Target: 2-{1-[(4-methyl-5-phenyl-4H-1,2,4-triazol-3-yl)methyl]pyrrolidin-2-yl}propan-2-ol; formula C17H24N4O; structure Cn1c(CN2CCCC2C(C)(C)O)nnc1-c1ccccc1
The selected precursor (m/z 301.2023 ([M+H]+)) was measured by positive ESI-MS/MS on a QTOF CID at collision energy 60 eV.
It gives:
#1 84.0819;0.36 "C5H10N+"
#2 96.0821;0.12 "C6H10N+"
#3 97.0894;0.15 "C6H11N+"
#4 112.1130;1.00 "C7H14N+"
#5 118.0659;0.10
#6 124.1129;0.12 "C8H14N+"
#7 142.1233;0.23 "C8H16NO+"
#8 160.0877;0.10 "C9H10N3+"
